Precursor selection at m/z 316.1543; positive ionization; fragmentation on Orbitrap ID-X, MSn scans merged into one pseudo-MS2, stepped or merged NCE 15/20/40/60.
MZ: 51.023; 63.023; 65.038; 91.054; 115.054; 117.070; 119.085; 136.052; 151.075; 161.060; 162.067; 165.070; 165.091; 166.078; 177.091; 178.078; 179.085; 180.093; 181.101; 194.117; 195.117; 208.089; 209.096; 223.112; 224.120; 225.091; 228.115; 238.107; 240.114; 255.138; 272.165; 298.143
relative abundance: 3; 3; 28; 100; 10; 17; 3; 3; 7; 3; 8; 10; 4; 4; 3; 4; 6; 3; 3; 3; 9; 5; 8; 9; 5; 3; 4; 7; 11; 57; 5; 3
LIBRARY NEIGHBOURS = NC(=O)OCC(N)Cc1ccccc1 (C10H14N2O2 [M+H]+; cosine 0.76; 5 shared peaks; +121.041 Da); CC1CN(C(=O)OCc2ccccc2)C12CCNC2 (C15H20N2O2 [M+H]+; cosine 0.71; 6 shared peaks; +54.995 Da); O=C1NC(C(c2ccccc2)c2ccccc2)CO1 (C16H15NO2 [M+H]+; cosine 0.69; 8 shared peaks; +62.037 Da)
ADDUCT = [M+H]+
FORMULA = C18H21NO4
FRAGMENTS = 238.107 C12H16NO4+, 162.067 C10H10O2+, 117.070 C9H9+, 115.054 C9H7+, 91.054 C7H7+
SMILES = COc1ccc(CCNC(=O)OCc2ccccc2)cc1OC
